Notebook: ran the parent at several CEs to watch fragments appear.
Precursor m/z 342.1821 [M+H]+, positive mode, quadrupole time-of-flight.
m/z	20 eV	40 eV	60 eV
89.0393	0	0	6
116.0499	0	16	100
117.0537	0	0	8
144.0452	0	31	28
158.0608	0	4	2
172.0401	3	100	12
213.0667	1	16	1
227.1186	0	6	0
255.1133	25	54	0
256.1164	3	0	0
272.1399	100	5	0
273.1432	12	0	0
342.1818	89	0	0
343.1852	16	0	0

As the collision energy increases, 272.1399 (C15H18N3O2+) gives way to 116.0499 (C8H6N+) as the dominant ion.
1. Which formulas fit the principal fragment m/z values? 272.1399 C15H18N3O2+; 255.1133 C15H15N2O2+; 213.0667 C12H9N2O2+; 172.0401 C10H6NO2+; 144.0452 C9H6NO+; 116.0499 C8H6N+
2. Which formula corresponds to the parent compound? C19H23N3O3
3. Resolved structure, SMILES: c12ccccc1c(C(=O)N1CCCC(NC(=O)C(C)C)C1)cc(O)n2
4. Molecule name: N-[1-(2-hydroxyquinoline-4-carbonyl)piperidin-3-yl]-2-methylpropanamide
